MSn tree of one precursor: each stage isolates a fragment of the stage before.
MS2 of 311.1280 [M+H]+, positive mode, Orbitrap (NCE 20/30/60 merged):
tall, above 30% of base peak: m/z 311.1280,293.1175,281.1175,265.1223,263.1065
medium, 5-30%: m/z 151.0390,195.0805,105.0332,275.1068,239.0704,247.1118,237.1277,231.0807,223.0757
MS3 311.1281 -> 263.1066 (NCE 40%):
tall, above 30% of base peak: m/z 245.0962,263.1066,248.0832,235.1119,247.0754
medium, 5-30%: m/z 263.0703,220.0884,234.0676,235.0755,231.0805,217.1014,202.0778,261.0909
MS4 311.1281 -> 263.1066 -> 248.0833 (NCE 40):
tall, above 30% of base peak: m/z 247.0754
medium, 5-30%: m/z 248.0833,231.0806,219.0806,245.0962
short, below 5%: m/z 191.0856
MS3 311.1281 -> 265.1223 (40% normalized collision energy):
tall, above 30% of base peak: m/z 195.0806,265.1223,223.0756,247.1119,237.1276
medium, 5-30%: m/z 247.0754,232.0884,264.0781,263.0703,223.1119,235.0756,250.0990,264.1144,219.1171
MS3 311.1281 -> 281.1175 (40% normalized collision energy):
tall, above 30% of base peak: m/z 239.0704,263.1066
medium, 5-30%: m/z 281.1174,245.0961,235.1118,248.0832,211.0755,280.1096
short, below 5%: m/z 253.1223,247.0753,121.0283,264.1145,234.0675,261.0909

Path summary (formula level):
C19H19O4+ -(CH4O2)-> C18H15O2+ -(CH3)-> C17H12O2+
C19H19O4+ -(CH2O2)-> C18H17O2+
C19H19O4+ -(CH2O)-> C18H17O3+
Which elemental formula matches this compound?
C19H18O4
Class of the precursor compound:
Benzenoids > Phenanthrenes and derivatives > Phenanthrols
Tentative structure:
CC1Cc2ccc3c(c2C(O)C1)C(=O)c1cccc(O)c1C3O
